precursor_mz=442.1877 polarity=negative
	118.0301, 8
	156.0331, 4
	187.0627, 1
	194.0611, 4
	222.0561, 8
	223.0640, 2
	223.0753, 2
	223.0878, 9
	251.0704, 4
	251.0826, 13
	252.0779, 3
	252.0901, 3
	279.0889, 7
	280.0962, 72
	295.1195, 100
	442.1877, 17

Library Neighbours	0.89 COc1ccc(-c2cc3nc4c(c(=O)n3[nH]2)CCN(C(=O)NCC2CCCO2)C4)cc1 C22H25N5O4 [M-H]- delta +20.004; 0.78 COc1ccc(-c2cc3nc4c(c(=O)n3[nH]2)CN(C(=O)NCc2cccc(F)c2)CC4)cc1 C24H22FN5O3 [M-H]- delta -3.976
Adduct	[M-H]-
Candidate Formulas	C24H29NO7 (+1.3 ppm), C25H25N5O3 (-1.7 ppm), C25H28ClF2N3 (+2.2 ppm); 70 CHNOPSFCl formulas within 5 ppm
Formula	C25H25N5O3
Smiles	COc1ccc(-c2cc3nc4c(c(=O)n3[nH]2)CCN(C(=O)Nc2ccc(C)cc2C)C4)cc1
Instrument	Orbitrap ID-X, MSn scans merged into one pseudo-MS2
Collision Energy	NCE 20/30/40/45/60 merged
